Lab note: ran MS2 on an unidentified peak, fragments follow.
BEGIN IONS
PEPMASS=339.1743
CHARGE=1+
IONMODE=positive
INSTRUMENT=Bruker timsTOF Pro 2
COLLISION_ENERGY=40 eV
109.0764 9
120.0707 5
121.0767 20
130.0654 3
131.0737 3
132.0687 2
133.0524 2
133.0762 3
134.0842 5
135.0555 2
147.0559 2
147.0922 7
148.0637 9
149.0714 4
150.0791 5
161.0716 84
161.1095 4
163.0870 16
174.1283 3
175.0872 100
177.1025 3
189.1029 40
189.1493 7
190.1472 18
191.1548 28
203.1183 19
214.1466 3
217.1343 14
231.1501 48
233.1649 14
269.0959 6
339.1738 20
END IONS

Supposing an [M+H]+ ion, M works out to 339.1743 - 1.0073 = 338.1670 Da.
Accurate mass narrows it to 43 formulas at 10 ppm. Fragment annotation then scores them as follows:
C17H24ClFN4 -1.0 ppm, 98%
C15H20F2N6O +1.1 ppm, 97%
C17H26N2O3S +1.8 ppm, 98%
C17H23FN2O4 +8.4 ppm, 98%
Spectrum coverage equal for C17H26N2O3S and C17H24ClFN4. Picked C17H26N2O3S, +1.8 ppm, RDBE 6.
Which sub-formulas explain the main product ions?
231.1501 C14H19N2O+, loss of C3H8O2S
191.1548 C12H19N2+, loss of C5H8O3S
189.1029 C11H13N2O+, loss of C6H14O2S
175.0872 C10H11N2O+, loss of C7H16O2S
161.0716 C9H9N2O+, loss of C8H18O2S
Annotated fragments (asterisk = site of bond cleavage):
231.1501 *CC(=O)Nc1cccc(N2CCCCCC2)c1
191.1548 *Nc1cccc(N2CCCCCC2)c1
The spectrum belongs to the C17H26N2O3S compound c1cc(NC(=O)CS(=O)(=O)CCC)cc(N2CCCCCC2)c1.
